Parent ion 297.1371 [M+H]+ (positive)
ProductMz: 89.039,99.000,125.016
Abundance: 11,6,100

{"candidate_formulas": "C15H21ClN2O2 (+2.3 ppm), C8H18ClFN8O (+7.5 ppm), C8H15F3N8O (-7.7 ppm); 29 CHNOPSFCl formulas within 10 ppm", "formula": "C15H21ClN2O2", "fragments": "125.016 C7H6Cl+; 89.039 C7H5+", "diagnostic_ions": "125.016 = chlorobenzyl", "rdbe": "6", "smiles": "CN(CC(=O)O)C1CCN(Cc2ccccc2Cl)CC1", "instrument": "Bruker timsTOF Pro 2", "collision_energy": "60 eV", "ccs": "161.4"}
